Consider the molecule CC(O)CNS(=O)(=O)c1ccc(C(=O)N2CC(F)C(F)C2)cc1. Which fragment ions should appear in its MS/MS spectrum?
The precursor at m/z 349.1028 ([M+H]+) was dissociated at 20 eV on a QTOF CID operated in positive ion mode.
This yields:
m/z,intensidade
349.1027,30
331.0930,98
276.0311,3
274.0348,100
210.0733,61
182.0776,4
